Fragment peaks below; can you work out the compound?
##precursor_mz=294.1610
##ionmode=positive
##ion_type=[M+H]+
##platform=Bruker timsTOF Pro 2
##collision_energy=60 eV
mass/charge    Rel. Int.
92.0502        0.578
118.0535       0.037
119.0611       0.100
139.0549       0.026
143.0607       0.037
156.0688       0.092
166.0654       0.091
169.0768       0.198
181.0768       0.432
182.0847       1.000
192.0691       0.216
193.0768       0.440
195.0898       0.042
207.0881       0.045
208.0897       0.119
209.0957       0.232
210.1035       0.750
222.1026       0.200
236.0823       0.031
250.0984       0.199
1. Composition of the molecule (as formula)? C18H19N3O
2. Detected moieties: amide; benzene ring; imidazole
3. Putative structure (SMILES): CC(C)CC(=O)Nc1cccc(-c2nc3ccccc3[nH]2)c1
4. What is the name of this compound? N-[3-(1H-1,3-benzodiazol-2-yl)phenyl]-3-methylbutanamide
